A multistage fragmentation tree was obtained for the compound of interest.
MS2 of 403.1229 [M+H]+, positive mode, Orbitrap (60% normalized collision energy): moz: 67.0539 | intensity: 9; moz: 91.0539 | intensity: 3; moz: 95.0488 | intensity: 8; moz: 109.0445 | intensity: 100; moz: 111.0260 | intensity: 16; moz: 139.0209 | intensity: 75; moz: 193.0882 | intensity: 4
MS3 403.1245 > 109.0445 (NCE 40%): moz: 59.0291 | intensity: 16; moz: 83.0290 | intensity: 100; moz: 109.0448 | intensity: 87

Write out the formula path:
C19H20FN4O3S+ -(C12H14N4O3S)-> C7H6F+
Formula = C19H19FN4O3S
Smiles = Cc1ccc(S(=O)(=O)CCC(=O)Nc2ncn(Cc3cccc(F)c3)n2)cc1
